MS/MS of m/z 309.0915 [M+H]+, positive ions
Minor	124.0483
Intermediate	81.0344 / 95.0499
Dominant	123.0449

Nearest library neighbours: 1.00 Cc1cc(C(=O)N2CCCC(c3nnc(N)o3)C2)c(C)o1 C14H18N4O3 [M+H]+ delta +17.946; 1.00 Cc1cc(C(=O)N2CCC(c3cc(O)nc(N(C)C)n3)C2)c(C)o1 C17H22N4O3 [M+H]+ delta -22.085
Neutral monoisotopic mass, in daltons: 308.0831
What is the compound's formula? C14H16N2O4S
Elucidated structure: CCOC(=O)c1csc(CNC(=O)c2cc(C)oc2C)n1
Which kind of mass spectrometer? Bruker timsTOF Pro 2
Collision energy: 60 eV
